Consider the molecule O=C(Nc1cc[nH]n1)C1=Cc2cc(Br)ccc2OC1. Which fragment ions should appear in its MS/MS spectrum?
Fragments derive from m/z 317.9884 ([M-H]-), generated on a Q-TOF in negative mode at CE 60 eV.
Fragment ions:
strong (>30%): 78.9189
medium (5-30%): 108.0204 108.0242
weak (<5%): 82.0411
